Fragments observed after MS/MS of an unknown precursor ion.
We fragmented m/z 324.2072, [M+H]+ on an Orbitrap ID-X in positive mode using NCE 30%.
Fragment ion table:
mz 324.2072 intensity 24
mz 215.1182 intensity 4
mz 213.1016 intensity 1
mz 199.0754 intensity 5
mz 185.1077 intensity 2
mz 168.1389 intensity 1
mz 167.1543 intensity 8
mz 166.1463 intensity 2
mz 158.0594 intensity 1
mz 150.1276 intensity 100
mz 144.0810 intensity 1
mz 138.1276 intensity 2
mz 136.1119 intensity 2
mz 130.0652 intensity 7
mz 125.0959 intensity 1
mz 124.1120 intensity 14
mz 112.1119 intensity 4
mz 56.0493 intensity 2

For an [M+H]+ ion, the uncharged species has mass 324.2072 - 1.0073 = 323.1999 Da.
Formula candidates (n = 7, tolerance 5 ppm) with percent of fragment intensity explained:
C20H25N3O +0.5 ppm, 95%
C10H23F2N9O +1.7 ppm, 91%
C17H26FN3O2 -3.0 ppm, 91%
C15H25F4N3 +4.5 ppm, 84%
Of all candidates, C20H25N3O explains the product ions best (+0.5 ppm, RDBE 10).
Can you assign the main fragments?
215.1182 C13H15N2O+, loss of C7H11N
167.1543 C10H19N2+, loss of C10H7NO
150.1276 C10H16N+, loss of C10H10N2O
130.0652 C9H8N+, loss of C11H18N2O; indolylmethyl (quinolinium)
124.1120 C8H14N+, loss of C12H12N2O
112.1119 C7H14N+, loss of C13H12N2O
Substructures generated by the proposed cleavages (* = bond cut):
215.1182 *C1CN(C(=O)Cc2c[nH]c3ccccc23)C1
167.1543 *N1CC(N2CC3CCCC3C2)C1
150.1276 *CC(C*)N1CC2CCCC2C1
130.0652 *Cc1c[nH]c2ccccc12
Best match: C1C2CCCC2CN1C1CN(C(=O)Cc2c[nH]c3ccccc23)C1 [C20H25N3O]
